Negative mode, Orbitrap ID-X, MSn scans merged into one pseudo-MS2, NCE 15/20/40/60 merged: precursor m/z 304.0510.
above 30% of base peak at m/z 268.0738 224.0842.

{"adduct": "[M+Cl]-", "neutral_mass": "269.0819", "candidate_formulas": "C13H16ClNO3 (-1.0 ppm), C8H17Cl2N5O (+2.2 ppm), C8H13F2N3O5 (-2.7 ppm), C6H16ClN7OS (-3.6 ppm), C9H17FNO5P (-4.6 ppm); 13 CHNOPSFCl formulas within 5 ppm", "formula": "C13H16ClNO3", "smiles": "CC(C)(C)C(=O)NCc1ccc(Cl)c(C(=O)O)c1", "name": "2-chloro-5-[(2,2-dimethylpropanamido)methyl]benzoic acid"}
